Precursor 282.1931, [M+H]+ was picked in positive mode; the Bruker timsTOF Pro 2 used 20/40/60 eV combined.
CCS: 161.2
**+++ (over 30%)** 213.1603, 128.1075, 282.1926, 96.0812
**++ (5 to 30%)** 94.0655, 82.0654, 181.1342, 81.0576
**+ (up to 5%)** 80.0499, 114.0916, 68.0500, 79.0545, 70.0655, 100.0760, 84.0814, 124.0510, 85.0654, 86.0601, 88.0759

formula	C13H23N5O2
smiles	COC1CC(CN(C)C(=O)CCn2cncn2)N(C)C1
